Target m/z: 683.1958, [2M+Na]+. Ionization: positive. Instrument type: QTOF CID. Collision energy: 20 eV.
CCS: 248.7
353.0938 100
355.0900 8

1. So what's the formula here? C17H18N2O3S
